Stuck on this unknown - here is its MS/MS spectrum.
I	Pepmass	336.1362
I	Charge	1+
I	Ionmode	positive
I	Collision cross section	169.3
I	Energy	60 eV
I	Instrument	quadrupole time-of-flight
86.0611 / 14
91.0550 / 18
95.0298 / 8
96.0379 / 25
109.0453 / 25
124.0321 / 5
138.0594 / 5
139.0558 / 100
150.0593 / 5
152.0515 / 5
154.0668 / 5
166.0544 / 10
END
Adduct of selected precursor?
[M+H]+
Neutral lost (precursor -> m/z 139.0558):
C8H11N3O3
Formula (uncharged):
C16H18FN3O4
Candidate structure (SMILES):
COc1ccc(Cc2noc(C3CN(C(C)=O)CCO3)n2)c(F)c1
